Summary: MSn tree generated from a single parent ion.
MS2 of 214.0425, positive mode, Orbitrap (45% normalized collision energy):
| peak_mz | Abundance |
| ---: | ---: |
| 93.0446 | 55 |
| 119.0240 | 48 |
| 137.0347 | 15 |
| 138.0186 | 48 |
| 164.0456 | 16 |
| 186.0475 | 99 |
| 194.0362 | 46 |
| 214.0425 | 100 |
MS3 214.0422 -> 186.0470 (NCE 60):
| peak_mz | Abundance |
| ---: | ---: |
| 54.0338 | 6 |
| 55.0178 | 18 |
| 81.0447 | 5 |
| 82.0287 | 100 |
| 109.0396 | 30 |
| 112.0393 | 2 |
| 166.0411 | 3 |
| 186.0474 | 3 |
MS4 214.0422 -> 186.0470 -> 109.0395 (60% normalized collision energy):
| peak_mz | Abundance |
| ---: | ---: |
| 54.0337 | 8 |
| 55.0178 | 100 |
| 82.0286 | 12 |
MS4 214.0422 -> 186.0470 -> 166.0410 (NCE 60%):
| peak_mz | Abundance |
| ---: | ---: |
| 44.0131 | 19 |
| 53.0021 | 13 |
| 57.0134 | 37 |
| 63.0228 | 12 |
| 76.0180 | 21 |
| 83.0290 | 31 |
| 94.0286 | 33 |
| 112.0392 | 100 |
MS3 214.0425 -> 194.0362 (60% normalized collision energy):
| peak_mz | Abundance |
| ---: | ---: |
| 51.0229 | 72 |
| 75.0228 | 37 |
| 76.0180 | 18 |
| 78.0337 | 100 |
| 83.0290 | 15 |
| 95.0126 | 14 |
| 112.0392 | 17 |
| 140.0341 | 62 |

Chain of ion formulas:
C8H6F2N3O2+ -(CO)-> C7H6F2N3O+ -(FH)-> C7H5FN3O+
C8H6F2N3O2+ -(FH)-> C8H5FN3O2+
1. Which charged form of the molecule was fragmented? [M+H]+
2. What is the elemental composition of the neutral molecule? C8H5F2N3O2
3. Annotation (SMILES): O=C(O)c1ccc2nnc(C(F)F)n2c1
4. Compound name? 3-(difluoromethyl)-[1,2,4]triazolo[4,3-a]pyridine-6-carboxylic acid
